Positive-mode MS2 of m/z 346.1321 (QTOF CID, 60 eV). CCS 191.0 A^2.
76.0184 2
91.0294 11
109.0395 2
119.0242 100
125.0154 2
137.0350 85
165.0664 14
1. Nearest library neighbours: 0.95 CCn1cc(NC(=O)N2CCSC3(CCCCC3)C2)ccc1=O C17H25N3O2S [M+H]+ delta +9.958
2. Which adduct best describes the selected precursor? [M+H]+
3. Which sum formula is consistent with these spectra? C18H20ClN3O2
4. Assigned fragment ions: 165.0664 C8H9N2O2+; 137.0350 C6H5N2O2+; 119.0242 C6H3N2O+; 91.0294 C5H3N2+
5. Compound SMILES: CCn1cc(NC(=O)N2CC(Cc3ccccc3Cl)C2)ccc1=O
6. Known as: 3-[(2-chlorophenyl)methyl]-N-(1-ethyl-6-oxo-1,6-dihydropyridin-3-yl)azetidine-1-carboxamide
